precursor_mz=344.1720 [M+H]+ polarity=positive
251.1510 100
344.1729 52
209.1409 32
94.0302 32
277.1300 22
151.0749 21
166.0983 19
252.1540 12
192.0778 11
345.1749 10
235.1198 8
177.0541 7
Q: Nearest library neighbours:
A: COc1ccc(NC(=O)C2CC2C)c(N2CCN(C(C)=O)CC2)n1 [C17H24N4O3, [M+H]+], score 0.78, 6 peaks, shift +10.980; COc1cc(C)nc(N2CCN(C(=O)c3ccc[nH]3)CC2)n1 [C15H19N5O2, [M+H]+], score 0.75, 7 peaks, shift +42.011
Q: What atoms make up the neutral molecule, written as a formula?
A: C17H21N5O3
Q: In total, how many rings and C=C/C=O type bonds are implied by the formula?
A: 10
Q: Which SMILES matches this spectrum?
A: COc1ccc(NC(=O)c2ccc[nH]2)c(N2CCN(C(C)=O)CC2)n1
Q: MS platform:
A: Bruker timsTOF Pro 2
Q: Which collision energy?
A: stepped 20/40/60 eV
Q: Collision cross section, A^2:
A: 182.5
